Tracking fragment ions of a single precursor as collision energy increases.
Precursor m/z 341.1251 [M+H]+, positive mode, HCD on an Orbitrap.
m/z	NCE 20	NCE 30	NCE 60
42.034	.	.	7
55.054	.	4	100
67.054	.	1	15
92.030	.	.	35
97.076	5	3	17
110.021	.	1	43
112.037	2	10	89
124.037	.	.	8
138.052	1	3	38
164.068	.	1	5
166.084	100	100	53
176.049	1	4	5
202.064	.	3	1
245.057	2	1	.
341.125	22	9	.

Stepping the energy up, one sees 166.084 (C7H11F3N+) lose its lead to 55.054 (C4H7+).
{"fragments": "166.084 C7H11F3N+, 138.052 C5H7F3N+, 112.037 C3H5F3N+, 110.021 C3H3F3N+, 97.076 C5H9N2+, 92.030 C3H4F2N+, 67.054 C5H7+, 55.054 C4H7+", "formula": "C12H19F3N4O2S", "smiles": "C1CN(CC(F)(F)F)CCC1NS(=O)(=O)c1c(C)cnn1C"}
